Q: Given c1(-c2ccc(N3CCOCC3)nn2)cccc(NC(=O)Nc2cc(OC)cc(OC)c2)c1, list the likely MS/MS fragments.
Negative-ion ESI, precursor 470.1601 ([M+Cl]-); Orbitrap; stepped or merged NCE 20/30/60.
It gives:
strong (>30%): 340.0419 255.1242 [C14H15N4O-] 189.0659 152.0708
medium (5-30%): 434.1844 [C23H24N5O4-] 174.0425 137.0475
